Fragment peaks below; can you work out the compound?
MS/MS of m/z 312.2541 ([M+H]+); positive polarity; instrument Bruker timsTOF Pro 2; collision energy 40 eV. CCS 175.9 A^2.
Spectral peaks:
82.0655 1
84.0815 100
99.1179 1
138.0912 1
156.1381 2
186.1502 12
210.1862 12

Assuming [M+H]+, subtracting the adduct gives 312.2541 - 1.0073 = 311.2468 Da for the neutral.
Note: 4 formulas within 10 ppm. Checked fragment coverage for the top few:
C18H33NO3 +2.5 ppm, 100%
C16H30FN5 -5.5 ppm, 91%
C11H30FN7O2 +7.5 ppm, 1%
C13H31F2N5O -9.1 ppm, 1%
Fragment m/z 186.1502 (C10H20NO2+) is derivable from C18H33NO3 only; C16H30FN5 lacks the atoms for it.
Chosen: C18H33NO3. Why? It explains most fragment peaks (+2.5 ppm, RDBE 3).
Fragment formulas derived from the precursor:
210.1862 C13H24NO+, loss of C5H10O2
186.1502 C10H20NO2+, loss of C8H14O
84.0815 C5H10N+, loss of C13H24O3; tetrahydropyridinium (piperidine type)
Best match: CCCC(CCC)C(=O)N1CCC(OCC2CCCO2)CC1 [C18H33NO3]
